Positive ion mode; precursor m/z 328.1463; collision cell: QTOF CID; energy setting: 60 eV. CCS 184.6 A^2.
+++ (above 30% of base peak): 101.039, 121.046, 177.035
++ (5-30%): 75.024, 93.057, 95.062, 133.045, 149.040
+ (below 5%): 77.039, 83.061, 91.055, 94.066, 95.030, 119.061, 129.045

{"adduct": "[M+H]+", "formula": "C18H18FN3O2", "smiles": "Cc1c(C(=O)N2CCCC2c2cnn(C)c2)oc2ccc(F)cc12"}
